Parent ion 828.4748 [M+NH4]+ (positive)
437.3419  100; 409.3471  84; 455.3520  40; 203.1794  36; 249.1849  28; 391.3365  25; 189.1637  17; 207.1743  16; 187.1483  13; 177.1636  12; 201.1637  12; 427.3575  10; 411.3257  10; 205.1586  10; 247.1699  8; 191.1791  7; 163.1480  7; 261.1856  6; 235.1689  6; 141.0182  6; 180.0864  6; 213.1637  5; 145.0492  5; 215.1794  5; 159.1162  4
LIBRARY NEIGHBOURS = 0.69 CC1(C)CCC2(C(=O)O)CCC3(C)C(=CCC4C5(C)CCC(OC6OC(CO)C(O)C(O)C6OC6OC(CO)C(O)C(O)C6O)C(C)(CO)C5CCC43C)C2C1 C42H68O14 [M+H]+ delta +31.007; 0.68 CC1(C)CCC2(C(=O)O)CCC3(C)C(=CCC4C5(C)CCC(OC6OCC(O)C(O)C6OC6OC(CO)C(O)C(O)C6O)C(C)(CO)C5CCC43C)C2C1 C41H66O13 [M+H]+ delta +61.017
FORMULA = C42H66O15
CLASS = Lipids and lipid-like molecules > Prenol lipids > Terpene glycosides
NP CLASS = Terpenoids > Triterpenoids > Oleanane triterpenoids
SMILES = CC1(C)CCC2(C(=O)OC3OC(CO)C(O)C(O)C3O)CCC3(C)C(=CCC4C5(C)CC(O)C(OC6OC(C(=O)O)C(O)C(O)C6O)C(C)(C)C5CCC43C)C2C1
REPORTED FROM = Galium rivale
INSTRUMENT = Orbitrap ID-X
COLLISION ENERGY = NCE 20
